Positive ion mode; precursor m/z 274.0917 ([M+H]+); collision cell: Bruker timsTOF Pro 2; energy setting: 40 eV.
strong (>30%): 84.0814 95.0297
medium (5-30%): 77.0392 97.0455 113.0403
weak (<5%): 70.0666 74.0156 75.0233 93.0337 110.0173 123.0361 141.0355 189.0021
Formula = C12H16FNO3S
Groups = methoxy; sulfonamide; benzene ring; piperidine; aryl fluoride
Smiles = COc1ccc(F)cc1S(=O)(=O)N1CCCCC1
